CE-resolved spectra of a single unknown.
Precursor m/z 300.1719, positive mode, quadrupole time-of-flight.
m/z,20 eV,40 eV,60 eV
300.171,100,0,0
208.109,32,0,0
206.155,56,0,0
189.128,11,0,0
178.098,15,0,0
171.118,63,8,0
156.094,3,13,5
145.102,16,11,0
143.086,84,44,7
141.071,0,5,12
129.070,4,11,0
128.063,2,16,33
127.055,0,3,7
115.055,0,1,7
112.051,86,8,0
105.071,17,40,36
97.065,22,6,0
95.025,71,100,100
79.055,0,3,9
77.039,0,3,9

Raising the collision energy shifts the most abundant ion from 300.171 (C17H22N3O2+) to 95.025 (C4H3N2O+).
adduct	[M+H]+
fragments	208.109 C10H14N3O2+, 206.155 C13H20NO+, 189.128 C13H17O+, 178.098 C9H12N3O+, 171.118 C13H15+, 156.094 C12H12+, 145.102 C11H13+, 143.086 C11H11+
formula	C17H21N3O2
smiles	n1cc(C(=O)NCC2(c3ccccc3C)CCOCC2)c[nH]1
name	N-{[4-(2-methylphenyl)oxan-4-yl]methyl}-1H-pyrazole-4-carboxamide
